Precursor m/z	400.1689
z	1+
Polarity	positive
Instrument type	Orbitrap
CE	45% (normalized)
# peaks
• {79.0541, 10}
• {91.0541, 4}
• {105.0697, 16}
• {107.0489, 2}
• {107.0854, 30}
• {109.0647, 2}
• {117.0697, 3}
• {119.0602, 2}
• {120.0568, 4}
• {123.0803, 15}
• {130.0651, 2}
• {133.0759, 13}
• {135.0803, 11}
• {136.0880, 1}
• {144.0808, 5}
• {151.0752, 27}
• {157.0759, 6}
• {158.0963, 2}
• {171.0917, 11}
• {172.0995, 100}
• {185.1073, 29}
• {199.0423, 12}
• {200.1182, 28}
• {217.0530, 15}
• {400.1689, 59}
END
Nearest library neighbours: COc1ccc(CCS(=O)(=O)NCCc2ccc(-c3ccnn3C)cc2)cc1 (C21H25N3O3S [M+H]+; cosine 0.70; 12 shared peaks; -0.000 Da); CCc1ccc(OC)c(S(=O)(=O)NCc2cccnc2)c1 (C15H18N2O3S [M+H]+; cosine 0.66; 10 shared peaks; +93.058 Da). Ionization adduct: [M+H]+. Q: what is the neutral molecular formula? C21H25N3O3S. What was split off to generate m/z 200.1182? C9H12O3S. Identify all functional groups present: methoxy; sulfonamide; benzene ring; pyrazole. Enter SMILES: COc1cc(C)c(C)cc1S(=O)(=O)NCCc1ccc(-c2ccnn2C)cc1. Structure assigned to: 2-methoxy-4,5-dimethyl-N-{2-[4-(1-methyl-1H-pyrazol-5-yl)phenyl]ethyl}benzene-1-sulfonamide.
